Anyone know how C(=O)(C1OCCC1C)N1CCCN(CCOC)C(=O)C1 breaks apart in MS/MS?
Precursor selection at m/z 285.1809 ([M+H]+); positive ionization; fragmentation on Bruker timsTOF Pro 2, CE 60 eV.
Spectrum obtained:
67.0551 13
68.0506 14
70.0658 29
82.0660 13
84.0814 12
85.0656 100
88.0763 32
102.0912 43
111.0564 21
139.0869 69
140.0946 28
141.1036 15
